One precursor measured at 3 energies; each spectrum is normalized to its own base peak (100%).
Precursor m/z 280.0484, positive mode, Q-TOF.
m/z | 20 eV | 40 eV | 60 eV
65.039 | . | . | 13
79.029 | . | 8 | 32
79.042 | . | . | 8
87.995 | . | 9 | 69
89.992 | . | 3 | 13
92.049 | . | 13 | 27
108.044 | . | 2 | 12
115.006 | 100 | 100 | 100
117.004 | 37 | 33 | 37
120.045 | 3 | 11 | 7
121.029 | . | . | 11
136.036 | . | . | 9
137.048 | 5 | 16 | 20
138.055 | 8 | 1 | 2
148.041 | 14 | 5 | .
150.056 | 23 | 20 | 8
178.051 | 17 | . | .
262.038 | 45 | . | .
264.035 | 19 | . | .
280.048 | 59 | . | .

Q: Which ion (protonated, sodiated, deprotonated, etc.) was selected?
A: [M+H]+
Q: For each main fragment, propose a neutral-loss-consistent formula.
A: 262.038 C12H9ClN3O2+; 178.051 C9H8NO3+; 150.056 C8H8NO2+; 148.041 C8H6NO2+; 121.029 C7H5O2+; 120.045 C7H6NO+; 115.006 C4H4ClN2+; 108.044 C6H6NO+
Q: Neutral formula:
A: C12H10ClN3O3
Q: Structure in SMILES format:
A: c1(NC(=O)Cn2cc(Cl)cn2)ccc2c(c1)OCO2
